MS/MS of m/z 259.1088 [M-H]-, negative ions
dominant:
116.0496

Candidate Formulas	C14H16N2O3 (-0.1 ppm), C12H18F2N2S (+0.8 ppm), C6H18ClFN6O2 (-1.2 ppm), C11H20ClF3O (+2.3 ppm), C9H17ClN6O (+3.2 ppm); 11 CHNOPSFCl formulas within 5 ppm
Formula	C14H16N2O3
Rdbe	8
Class	Carboxylic acids and derivatives / Amino acids, peptides, and analogues
Smiles	CCCC(NC(=O)c1cc2ccccc2[nH]1)C(=O)O
Name	N-(1H-indol-2-ylcarbonyl)norvaline
Instrument	Orbitrap ID-X
Collision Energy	NCE 60
